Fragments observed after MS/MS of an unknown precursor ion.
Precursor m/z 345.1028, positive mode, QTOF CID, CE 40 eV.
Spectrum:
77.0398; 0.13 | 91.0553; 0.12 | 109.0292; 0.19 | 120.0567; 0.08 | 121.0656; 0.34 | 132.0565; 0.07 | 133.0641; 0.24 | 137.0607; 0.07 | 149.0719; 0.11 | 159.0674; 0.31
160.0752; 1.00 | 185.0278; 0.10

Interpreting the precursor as [M+H]+ gives M = 345.1028 - 1.0073, i.e. 344.0955 Da.
Q: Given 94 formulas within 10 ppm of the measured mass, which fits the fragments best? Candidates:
C11H11F3N8O2 -0.5 ppm, 100%
C16H16N4O3S +3.5 ppm, 100%
C12H16N4O8 -3.7 ppm, 100%
While C16H16N4O3S and C12H16N4O8 explain an equal share of the peaks, the assignment goes to C16H16N4O3S (+3.5 ppm, RDBE 11).
So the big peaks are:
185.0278 C8H9O3S+, loss of C8H8N4
159.0674 C8H7N4+, loss of C8H10O3S
121.0656 C8H9O+, loss of C8H8N4O2S
91.0553 C7H7+, loss of C9H10N4O3S
77.0398 C6H5+, loss of C10H12N4O3S; phenyl
Compound: 4-ethoxy-N-[2-(1H-pyrazol-1-yl)pyridin-3-yl]benzene-1-sulfonamide. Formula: C16H16N4O3S. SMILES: CCOc1ccc(S(=O)(=O)Nc2cccnc2-n2cccn2)cc1.
